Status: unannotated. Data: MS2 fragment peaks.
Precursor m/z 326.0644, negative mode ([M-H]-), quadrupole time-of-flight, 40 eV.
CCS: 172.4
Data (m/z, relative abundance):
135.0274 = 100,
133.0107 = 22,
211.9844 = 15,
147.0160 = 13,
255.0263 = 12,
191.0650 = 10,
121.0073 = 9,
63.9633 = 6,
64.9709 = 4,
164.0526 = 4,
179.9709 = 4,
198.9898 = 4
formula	C13H17N3O3S2
smiles	c1cccc2scc(S(=O)(=O)NCCNC(=O)NCC)c12
name	1-[2-(1-benzothiophene-3-sulfonamido)ethyl]-3-ethylurea
